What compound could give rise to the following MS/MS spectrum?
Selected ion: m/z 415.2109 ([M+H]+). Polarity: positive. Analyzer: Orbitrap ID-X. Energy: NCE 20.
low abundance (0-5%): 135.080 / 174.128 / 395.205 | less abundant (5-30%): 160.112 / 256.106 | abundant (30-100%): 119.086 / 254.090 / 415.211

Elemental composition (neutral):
C23H25F3N4
Predicted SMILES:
FC(F)(F)c1c(CN2CCC(c3ccccc3)CC2)ccn2c(CC3CC3)nnc12
